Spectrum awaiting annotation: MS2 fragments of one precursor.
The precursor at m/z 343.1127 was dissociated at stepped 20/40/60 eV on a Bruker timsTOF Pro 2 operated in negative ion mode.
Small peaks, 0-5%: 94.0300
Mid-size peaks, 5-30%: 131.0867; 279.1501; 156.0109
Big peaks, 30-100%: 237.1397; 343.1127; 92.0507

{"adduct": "[M-H]-", "formula": "C18H20N2O3S", "smiles": "O=C(CS(=O)(=O)c1ccccn1)NCC1(c2ccccc2)CCC1"}
